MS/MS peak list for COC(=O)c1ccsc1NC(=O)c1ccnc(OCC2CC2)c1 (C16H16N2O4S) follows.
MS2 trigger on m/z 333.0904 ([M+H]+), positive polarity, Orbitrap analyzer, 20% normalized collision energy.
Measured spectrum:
333.0891/9 C16H17N2O4S+
301.0639/9 C15H13N2O3S+
279.0433/84 C12H11N2O4S+
247.0168/100 C11H7N2O3S+
235.0333/6 C14H7N2S+
55.0539/15 C4H7+
